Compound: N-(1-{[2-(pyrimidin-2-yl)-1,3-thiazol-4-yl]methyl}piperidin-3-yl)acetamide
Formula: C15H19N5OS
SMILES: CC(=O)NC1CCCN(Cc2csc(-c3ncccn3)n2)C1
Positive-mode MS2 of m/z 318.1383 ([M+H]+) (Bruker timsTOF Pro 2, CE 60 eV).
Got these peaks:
# intense (above 30% of base peak)
70.995; 106.040; 176.028
# moderate (5-30%)
79.029; 84.081; 96.081; 132.056; 164.029; 178.024
# faint (below 5%)
126.093
